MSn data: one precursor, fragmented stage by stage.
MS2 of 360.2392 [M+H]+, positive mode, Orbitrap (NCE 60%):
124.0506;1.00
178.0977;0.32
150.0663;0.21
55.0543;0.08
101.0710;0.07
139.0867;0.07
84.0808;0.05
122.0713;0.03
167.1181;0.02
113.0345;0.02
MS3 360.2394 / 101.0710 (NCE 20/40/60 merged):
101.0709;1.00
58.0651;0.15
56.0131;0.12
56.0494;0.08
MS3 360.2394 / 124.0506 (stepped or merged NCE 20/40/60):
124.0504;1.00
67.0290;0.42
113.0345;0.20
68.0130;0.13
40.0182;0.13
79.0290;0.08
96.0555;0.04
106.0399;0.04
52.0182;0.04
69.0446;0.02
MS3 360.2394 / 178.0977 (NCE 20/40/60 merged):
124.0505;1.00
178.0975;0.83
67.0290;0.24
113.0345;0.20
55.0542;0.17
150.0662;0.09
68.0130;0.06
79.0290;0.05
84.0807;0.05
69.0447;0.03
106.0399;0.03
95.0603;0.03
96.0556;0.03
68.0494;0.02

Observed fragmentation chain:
C19H30N5O2+, minus C15H21N3O gives C4H9N2O+
C19H30N5O2+, minus C14H24N2O gives C5H6N3O+
C19H30N5O2+, minus C10H18N2O gives C9H12N3O+
Formula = C19H29N5O2
Smiles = O=C1NCCCN1C1CCN(c2cncc(OC3CCCCC3)n2)CC1
